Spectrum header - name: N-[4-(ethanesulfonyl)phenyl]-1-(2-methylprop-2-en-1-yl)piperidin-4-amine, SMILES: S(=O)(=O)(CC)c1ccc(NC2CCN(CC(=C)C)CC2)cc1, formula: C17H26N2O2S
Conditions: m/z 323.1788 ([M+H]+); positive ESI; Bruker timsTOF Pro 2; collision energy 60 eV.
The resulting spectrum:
84.082 (100) [C5H10N+]
82.066 (100) [C5H8N+]
138.129 (46) [C9H16N+]
108.082 (36) [C7H10N+]
94.066 (29) [C6H8N+]
110.097 (19) [C7H12N+]
122.098 (18) [C8H12N+]
96.081 (17) [C6H10N+]
81.071 (14) [C6H9+]
67.055 (14) [C5H7+]
123.104 (11) [C8H13N+]
136.113 (11) [C9H14N+]
68.050 (10) [C4H6N+]
79.055 (10) [C6H7+]
91.055 (9) [C7H7+]
70.066 (9) [C4H8N+]
